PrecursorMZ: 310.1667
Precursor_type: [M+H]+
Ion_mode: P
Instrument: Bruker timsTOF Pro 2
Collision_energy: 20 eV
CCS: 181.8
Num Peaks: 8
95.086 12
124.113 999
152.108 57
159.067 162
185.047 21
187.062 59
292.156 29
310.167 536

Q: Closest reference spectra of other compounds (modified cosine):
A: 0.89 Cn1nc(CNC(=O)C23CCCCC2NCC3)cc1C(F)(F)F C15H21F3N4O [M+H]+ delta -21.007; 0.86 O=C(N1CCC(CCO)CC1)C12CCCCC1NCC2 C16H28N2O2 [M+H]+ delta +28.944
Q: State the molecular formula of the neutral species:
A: C17H19N5O
Q: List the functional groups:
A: secondary amine, pyridine, pyrrolidine, imidazole
Q: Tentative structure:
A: n12ccc(-c3noc(C45CCCCC4NCC5)n3)cc1cnc2
Q: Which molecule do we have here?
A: rac-(3aR,7aS)-3a-(3-{imidazo[1,5-a]pyridin-7-yl}-1,2,4-oxadiazol-5-yl)-octahydro-1H-indole
